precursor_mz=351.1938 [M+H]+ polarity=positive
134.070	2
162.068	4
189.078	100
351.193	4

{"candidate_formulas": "C19H22N6O (+2.9 ppm), C11H26F4N6S (-3.0 ppm), C15H27FN2O6 (+3.5 ppm), C12H27N6O4P (+9.7 ppm); 41 CHNOPSFCl formulas within 10 ppm", "formula": "C19H22N6O", "groups": "amide, aniline nitrogen, benzene ring, pyrrolidine, pyrazole", "smiles": "Cc1nn(C)c(-n2cccn2)c1C(=O)N1CCC(Nc2ccccc2)C1", "name": "1-{2',5'-dimethyl-2'H-[1,3'-bipyrazole]-4'-carbonyl}-N-phenylpyrrolidin-3-amine", "instrument": "Bruker timsTOF Pro 2", "collision_energy": "20/40/60 eV combined", "ccs": "177.8"}
